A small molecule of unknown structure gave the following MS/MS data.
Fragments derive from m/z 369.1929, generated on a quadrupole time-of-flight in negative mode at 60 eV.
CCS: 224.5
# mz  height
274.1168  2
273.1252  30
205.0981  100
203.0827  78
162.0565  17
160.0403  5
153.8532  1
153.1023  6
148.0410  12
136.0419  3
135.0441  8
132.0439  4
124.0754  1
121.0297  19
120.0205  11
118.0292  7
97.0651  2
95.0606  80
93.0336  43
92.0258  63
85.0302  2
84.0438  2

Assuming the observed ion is [M-H]-, M is 369.1929 + 1.0073 = 370.2002 Da.
At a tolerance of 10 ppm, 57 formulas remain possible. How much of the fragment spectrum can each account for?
C20H26N4O3 -0.8 ppm, 100%
C15H27ClN8O +1.5 ppm, 99%
C14H27N8O2P +1.9 ppm, 100%
Rather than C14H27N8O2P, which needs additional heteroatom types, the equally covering C20H26N4O3 is selected (-0.8 ppm, RDBE 10).
The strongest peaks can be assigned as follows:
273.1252 C15H17N2O3-, loss of C5H8N2
205.0981 C11H13N2O2-, loss of C9H12N2O
203.0827 C11H11N2O2-, loss of C9H14N2O
162.0565 C9H8NO2-, loss of C11H17N3O
121.0297 C7H5O2-, loss of C13H20N4O
95.0606 C5H7N2-, loss of C15H18N2O3
93.0336 C6H5O-, loss of C14H20N4O2
Substructure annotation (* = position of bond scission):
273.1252 *C(C)CC(=O)N1CCN(C(=O)c2ccc(O)cc2)CC1
205.0981 *N1CCN(C(=O)c2ccc(O)cc2)CC1
203.0827 *N1CCN(C(=O)c2ccc(O)cc2)CC1
121.0297 *C(=O)c1ccc(O)cc1
The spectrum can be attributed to 3-(3,5-dimethyl-1H-pyrazol-1-yl)-1-[4-(4-hydroxybenzoyl)piperazin-1-yl]butan-1-one, C20H26N4O3, Cc1cc(C)n(C(C)CC(=O)N2CCN(C(=O)c3ccc(O)cc3)CC2)n1.
